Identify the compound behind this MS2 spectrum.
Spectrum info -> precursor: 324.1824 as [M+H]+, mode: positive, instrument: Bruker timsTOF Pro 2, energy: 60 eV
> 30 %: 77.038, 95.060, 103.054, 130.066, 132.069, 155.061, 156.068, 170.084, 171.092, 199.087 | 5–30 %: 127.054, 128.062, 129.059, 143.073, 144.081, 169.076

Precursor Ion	C18H22N5O+
Formula	C18H21N5O
Groups	amide, benzene ring, imidazole, pyrazole
Smiles	c1cc(C(=O)N(C)Cc2nccn2C)ccc1-n1nc(C)cc1C
